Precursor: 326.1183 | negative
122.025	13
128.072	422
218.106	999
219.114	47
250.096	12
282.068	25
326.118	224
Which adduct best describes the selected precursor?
[M-H]-
Formulas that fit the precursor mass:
C14H27ClFNS2 (-0.5 ppm), C14H21N3O4S (+0.9 ppm), C9H22ClN7O2S (+3.5 ppm), C12H26NO5PS (-4.1 ppm), C10H20F2N5O3P (-4.9 ppm); 27 CHNOPSFCl formulas within 5 ppm
Assigned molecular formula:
C14H21N3O4S
Give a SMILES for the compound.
CN(C)S(=O)(=O)Nc1cccc(OC(=O)N2CCCCC2)c1
Instrument:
Orbitrap ID-X
Energy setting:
45% (normalized)
